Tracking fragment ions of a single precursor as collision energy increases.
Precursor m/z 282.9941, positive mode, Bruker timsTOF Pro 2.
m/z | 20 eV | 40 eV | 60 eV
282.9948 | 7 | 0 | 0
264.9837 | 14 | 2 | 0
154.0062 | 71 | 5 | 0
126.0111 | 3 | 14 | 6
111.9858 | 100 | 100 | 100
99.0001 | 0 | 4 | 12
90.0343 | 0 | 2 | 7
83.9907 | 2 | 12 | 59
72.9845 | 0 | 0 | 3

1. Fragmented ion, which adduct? [M+H]+
2. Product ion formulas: 264.9837 C11H6ClN2O2S+, 154.0062 C7H5ClNO+, 126.0111 C6H5ClN+, 111.9858 C4H2NOS+, 83.9907 C3H2NS+
3. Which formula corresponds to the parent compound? C11H7ClN2O3S
4. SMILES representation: O=C(O)c1cc(Cl)cc(NC(=O)c2cscn2)c1
5. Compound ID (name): 3-chloro-5-(1,3-thiazole-4-amido)benzoic acid
